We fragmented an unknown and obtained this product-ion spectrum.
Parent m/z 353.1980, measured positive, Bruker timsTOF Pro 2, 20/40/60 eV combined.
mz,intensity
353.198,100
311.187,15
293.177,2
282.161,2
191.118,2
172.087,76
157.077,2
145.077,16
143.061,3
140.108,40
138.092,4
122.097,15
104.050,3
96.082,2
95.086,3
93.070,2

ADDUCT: [M+H]+
NEUTRAL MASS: 352.1899
PRECURSOR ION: C20H25N4O2+
FORMULA: C20H24N4O2
GROUPS: amide; benzene ring; piperidine; pyrimidine
SMILES: CC(=O)N1CCC(CCC(=O)Nc2cnc(-c3ccccc3)nc2)CC1
NAME: 3-(1-acetylpiperidin-4-yl)-N-(2-phenylpyrimidin-5-yl)propanamide
